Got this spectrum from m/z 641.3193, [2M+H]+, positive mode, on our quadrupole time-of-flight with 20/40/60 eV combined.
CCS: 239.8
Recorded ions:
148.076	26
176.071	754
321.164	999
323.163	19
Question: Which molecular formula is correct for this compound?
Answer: C17H24N2O2S
Question: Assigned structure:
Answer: CCC(=O)Nc1cccc(C(=O)N2CCSC(C(C)C)C2)c1
